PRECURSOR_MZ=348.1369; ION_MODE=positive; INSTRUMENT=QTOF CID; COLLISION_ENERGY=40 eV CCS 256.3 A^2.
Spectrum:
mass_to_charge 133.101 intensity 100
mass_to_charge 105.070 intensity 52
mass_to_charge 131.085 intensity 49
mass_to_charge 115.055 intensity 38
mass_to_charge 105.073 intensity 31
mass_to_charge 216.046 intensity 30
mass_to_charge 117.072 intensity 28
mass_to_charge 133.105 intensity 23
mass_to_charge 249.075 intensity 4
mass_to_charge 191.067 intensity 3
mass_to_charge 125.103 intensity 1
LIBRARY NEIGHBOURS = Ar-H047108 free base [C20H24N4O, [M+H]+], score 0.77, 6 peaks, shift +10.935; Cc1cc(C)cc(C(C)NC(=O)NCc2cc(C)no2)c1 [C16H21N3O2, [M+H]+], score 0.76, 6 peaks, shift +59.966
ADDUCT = [M+H]+
FORMULA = C17H21N3O3S
FRAGMENTS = 133.101 C10H13+; 131.085 C10H11+; 115.055 C9H7+; 105.070 C8H9+
RDBE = 9
GROUPS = sulfone; urea; benzene ring; pyridine
SMILES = Cc1ccc(C(C)NC(=O)Nc2cc(S(C)(=O)=O)ccn2)cc1C
